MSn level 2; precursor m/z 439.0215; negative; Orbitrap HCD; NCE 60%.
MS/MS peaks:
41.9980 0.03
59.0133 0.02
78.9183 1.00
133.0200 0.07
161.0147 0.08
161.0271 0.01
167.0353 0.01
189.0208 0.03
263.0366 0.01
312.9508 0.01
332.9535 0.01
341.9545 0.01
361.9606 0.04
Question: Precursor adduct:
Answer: [M-H]-
Question: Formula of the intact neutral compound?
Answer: C17H15BrF2N4O3
Question: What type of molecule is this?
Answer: Benzene and substituted derivatives / Benzoic acids and derivatives
Question: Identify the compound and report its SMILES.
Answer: Cn1cnc2c(F)c(Nc3ccc(Br)cc3F)c(C(=O)NOCCO)cc21
Question: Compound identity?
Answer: Binimetinib
